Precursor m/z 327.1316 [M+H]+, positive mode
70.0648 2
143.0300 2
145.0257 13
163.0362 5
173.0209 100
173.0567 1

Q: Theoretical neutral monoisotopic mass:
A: 326.1242
Q: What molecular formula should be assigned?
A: C16H17F3N2O2
Q: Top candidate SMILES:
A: O=C(NC1CC1)C1CCCN1C(=O)c1cccc(C(F)(F)F)c1
Q: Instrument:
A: Orbitrap ID-X
Q: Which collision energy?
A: NCE 60%
